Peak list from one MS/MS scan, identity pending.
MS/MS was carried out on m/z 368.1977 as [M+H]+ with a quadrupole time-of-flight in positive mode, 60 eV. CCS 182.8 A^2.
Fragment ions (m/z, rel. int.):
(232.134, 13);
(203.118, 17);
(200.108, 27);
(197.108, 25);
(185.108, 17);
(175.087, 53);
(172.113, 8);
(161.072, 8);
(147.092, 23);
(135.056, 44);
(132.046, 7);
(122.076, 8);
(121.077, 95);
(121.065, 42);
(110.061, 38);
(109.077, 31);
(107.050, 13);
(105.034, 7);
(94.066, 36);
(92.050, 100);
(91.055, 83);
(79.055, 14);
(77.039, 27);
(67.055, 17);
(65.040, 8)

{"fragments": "175.087 C10H11N2O+, 135.056 C7H7N2O+, 121.077 C7H9N2+, 92.050 C6H6N+, 91.055 C7H7+", "diagnostic_ions": "91.055 = benzyl/tropylium; 77.039 = phenyl", "formula": "C21H25N3O3", "smiles": "COC(C(=O)N1CCCC(C(=O)Nc2cccc(C)n2)C1)c1ccccc1"}
